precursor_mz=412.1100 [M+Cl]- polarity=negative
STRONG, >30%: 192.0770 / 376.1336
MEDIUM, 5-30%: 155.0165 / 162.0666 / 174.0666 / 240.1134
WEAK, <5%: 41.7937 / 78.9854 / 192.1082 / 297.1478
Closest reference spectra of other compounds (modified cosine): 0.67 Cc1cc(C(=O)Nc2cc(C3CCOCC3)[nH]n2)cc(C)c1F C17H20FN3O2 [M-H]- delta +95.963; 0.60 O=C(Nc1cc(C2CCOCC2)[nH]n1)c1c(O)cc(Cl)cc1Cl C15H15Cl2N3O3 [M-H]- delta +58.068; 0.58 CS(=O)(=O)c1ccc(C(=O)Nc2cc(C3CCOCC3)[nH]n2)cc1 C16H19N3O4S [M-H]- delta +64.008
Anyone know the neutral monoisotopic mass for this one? 377.1409
Formulas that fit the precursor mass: C18H23N3O4S (-0.9 ppm), C13H26F2NO7P (-2.4 ppm), C12H29Cl2N5O2S (-3.5 ppm), C18H26ClF2NOS (+3.8 ppm), C19H19N7S (-4.4 ppm); 51 CHNOPSFCl formulas within 5 ppm
Formula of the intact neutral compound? C18H23N3O4S
Assign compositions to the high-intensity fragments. 376.1336 C18H22N3O4S-, 192.0770 C9H10N3O2-, 162.0666 C8H8N3O-
Can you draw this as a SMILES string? CCc1ccc(S(C)(=O)=O)cc1C(=O)Nc1cc(C2CCOCC2)[nH]n1
MS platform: Orbitrap ID-X
Collision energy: merged NCE 15/20/60
